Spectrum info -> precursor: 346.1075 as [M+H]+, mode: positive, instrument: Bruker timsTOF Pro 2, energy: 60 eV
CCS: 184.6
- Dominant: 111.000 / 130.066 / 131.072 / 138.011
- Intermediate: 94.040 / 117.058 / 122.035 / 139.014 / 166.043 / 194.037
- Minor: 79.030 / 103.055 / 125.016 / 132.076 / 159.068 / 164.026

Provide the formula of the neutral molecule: C16H16ClN5O2
Moieties: amide; lactam; benzene ring; aryl chloride
Propose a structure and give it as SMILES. CNC(=O)c1ccc(NC2CC(=O)N(c3ccccc3Cl)C2)nn1
Give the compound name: 6-{[1-(2-chlorophenyl)-5-oxopyrrolidin-3-yl]amino}-N-methylpyridazine-3-carboxamide
